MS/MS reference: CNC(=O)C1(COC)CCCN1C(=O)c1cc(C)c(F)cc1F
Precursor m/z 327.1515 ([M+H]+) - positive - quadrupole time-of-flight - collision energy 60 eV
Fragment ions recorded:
>30%: 127.0360 [C7H5F2+]; 155.0314 [C8H5F2O+]
5-30%: 101.0202; 107.0293 [C7H4F+]; 118.0527 [C7H6N2+]; 131.0609 [C8H7N2+]
<5%: 119.0613; 227.0946 [C14H13NO2+]
Collision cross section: 170.8
